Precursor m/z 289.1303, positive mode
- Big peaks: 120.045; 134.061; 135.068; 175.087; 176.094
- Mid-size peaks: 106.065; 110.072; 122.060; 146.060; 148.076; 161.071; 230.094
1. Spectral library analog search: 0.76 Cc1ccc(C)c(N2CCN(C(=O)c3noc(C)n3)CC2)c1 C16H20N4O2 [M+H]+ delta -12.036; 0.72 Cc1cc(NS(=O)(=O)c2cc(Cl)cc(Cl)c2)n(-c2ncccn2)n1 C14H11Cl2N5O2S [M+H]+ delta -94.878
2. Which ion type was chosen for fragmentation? [M+H]+
3. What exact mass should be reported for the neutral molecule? 288.1222
4. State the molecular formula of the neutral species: C14H16N4O3
5. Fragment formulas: 175.087 C10H11N2O+, 135.068 C6H7N4+, 134.061 C8H8NO+
6. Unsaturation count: 9
7. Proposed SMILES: c1cc(O)ccc1N1CCN(C(=O)c2noc(C)n2)CC1
8. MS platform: Bruker timsTOF Pro 2
9. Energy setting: 40 eV
10. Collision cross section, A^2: 172.0
